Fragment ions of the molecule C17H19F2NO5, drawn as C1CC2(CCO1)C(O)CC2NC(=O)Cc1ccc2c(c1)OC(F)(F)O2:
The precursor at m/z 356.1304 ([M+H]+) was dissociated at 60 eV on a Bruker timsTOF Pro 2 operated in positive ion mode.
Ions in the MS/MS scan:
171.026	999	C8H5F2O2+
77.039	574	C6H5+
105.034	410	C7H5O+
79.055	181	C6H7+
91.055	165	C7H7+
93.070	146	C7H9+
105.071	141
122.097	116	C8H12N+
CCS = 178.7
